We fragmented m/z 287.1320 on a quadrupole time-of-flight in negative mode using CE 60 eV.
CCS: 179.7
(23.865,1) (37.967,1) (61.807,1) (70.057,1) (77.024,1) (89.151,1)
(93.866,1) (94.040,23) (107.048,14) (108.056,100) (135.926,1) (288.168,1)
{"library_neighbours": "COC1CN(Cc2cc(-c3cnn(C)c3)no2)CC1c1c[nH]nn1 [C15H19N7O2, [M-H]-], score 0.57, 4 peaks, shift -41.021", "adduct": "[M-H]-", "candidate_formulas": "C15H17FN4O (+2.2 ppm), C13H22FN2O2P (-3.5 ppm), C16H26Cl2 (-6.5 ppm), C10H23F2N2O3P (-7.5 ppm), C11H23ClF2N2O2 (-8.1 ppm); 23 CHNOPSFCl formulas within 10 ppm", "formula": "C15H17FN4O", "groups": "amide; benzene ring; pyrrolidine; aryl fluoride", "smiles": "Cc1cc(C(=O)N2CCC(c3nnc[nH]3)C2)cc(C)c1F"}
